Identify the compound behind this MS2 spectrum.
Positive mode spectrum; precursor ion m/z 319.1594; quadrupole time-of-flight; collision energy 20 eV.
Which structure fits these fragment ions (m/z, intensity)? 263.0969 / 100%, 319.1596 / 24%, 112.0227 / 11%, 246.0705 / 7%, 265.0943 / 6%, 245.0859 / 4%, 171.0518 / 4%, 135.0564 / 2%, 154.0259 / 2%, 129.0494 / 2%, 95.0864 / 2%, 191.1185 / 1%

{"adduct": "[M+H]+", "precursor_ion": "C16H23N4OS+", "neutral_losses": "C4H8 (butene) to 263.0969", "formula": "C16H22N4OS", "rdbe": "8", "groups": "amide, pyrazole, thiazole", "smiles": "Cc1csc(CNC(=O)c2cc(C3CC3)nn2C(C)(C)C)n1", "name": "1-tert-butyl-3-cyclopropyl-N-[(4-methyl-1,3-thiazol-2-yl)methyl]-1H-pyrazole-5-carboxamide"}
